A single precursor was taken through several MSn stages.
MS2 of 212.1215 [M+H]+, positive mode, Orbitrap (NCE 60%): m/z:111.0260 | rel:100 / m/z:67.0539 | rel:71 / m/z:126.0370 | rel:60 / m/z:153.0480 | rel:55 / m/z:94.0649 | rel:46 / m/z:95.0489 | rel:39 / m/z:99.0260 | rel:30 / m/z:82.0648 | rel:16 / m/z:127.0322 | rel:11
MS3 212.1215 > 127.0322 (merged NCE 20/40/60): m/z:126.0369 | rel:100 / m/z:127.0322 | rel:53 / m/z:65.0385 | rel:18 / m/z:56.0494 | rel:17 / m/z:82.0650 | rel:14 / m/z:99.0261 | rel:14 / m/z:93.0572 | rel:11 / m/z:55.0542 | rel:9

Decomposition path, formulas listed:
C10H18N3S+ -(C5H11N)-> C5H7N2S+
FORMULA	C10H17N3S
CLASS	Organonitrogen compounds / Amines
SMILES	CCCNC1CCc2nc(N)sc2C1
